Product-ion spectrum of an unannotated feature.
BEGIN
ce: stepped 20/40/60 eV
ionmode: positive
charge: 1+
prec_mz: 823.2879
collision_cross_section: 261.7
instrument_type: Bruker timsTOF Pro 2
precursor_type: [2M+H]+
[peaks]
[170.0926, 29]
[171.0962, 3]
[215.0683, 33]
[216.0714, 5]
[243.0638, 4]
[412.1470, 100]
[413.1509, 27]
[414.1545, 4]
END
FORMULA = C19H20F3N3O4
SMILES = O=C1NC(=O)C2(CCCN(C(=O)C3CC(c4ccc(OC(F)(F)F)cc4)C3)C2)N1
